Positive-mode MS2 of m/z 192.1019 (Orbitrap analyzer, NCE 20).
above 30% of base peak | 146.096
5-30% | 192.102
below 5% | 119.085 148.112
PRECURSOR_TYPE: [M+H]+. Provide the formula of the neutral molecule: C11H13NO2. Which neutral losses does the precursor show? CH2O2 (formic acid (or H2O + CO)) to 146.096. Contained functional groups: carboxylic acid; secondary amine; benzene ring. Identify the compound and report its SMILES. Cc1cccc2c1CCNC2C(=O)O.
